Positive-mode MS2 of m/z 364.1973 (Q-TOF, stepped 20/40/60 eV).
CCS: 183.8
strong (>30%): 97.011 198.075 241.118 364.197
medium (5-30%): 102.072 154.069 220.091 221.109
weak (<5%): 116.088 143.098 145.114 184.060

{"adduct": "[M+H]+", "formula": "C18H26FN5S", "groups": "tertiary amine; pyrrolidine; thiophene", "smiles": "CN(Cc1nnc(C2CC2)n1C)CC1CC(F)CN1Cc1cccs1"}
